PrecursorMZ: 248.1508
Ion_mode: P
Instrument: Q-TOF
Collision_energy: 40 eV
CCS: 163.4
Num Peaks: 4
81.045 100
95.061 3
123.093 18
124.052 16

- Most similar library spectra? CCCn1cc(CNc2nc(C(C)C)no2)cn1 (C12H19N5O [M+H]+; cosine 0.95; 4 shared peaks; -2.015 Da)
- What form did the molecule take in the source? [M+H]+
- Molecular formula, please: C12H17N5O
- Assign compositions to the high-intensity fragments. 124.052 C5H6N3O+; 123.093 C7H11N2+; 95.061 C5H7N2+; 81.045 C4H5N2+
- Calc. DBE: 7
- Identify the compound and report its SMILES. CCCn1cc(CNc2nc(C3CC3)no2)cn1
